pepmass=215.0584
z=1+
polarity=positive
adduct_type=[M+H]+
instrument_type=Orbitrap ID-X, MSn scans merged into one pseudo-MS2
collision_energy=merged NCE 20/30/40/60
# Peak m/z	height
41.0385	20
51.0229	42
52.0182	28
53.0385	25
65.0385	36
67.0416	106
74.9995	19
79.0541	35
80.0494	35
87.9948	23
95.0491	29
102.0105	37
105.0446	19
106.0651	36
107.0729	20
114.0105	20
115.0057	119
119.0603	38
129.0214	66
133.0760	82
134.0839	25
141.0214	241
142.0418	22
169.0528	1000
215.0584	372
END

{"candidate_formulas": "C6H14O6S (+0.1 ppm), C9H11ClN2O2 (+1.0 ppm), C8H11N2O3P (+1.8 ppm), C6H12ClFN2O3 (-4.3 ppm); 6 CHNOPSFCl formulas within 5 ppm", "formula": "C9H11ClN2O2", "fragments": "169.0528 C8H10ClN2+; 141.0214 C6H6ClN2+; 115.0057 C4H4ClN2+", "neutral_losses": "CH2O2 (formic acid (or H2O + CO)) to 169.0528", "rdbe": "5", "smiles": "CC(C(=O)O)n1cc(Cl)c(C2CC2)n1"}
